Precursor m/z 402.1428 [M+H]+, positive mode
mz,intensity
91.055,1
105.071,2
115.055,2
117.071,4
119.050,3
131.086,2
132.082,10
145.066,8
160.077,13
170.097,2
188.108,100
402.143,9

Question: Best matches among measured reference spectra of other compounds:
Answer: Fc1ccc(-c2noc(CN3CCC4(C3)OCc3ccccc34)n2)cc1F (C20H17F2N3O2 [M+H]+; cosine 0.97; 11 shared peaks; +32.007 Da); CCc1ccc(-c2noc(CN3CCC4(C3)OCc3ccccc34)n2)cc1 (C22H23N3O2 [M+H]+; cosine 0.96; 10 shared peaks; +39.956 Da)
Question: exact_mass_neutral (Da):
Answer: 401.1351
Question: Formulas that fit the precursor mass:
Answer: C21H18F3N3O2 (+1.0 ppm), C13H25FN3O8P (-2.0 ppm), C15H21ClFN7O3 (-5.8 ppm), C20H24N3O2PS (+7.1 ppm); 140 CHNOPSFCl formulas within 10 ppm
Question: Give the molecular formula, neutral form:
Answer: C21H18F3N3O2
Question: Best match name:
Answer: 1'-({3-[3-(trifluoromethyl)phenyl]-1,2,4-oxadiazol-5-yl}methyl)-3H-spiro[2-benzofuran-1,3'-pyrrolidine]
Question: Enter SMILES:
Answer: FC(F)(F)c1cccc(-c2noc(CN3CCC4(C3)OCc3ccccc34)n2)c1
Question: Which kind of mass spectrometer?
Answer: Bruker timsTOF Pro 2
Question: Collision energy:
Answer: stepped 20/40/60 eV
Question: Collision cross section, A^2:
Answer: 197.3
